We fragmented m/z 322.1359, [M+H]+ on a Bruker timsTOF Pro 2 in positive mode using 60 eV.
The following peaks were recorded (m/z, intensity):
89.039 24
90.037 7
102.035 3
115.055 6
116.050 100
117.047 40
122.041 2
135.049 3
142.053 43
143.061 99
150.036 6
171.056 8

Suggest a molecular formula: C19H16FN3O. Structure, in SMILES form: O=C(c1cccc(-n2cccn2)c1)N1CCCc2cc(F)ccc21.
